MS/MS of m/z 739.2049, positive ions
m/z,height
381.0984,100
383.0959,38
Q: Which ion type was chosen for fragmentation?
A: [2M+Na]+
Q: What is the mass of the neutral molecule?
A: 358.1084
Q: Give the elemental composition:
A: C19H19ClN2O3
Q: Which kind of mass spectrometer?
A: Bruker timsTOF Pro 2
Q: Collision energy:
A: stepped 20/40/60 eV
Q: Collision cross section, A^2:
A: 278.4
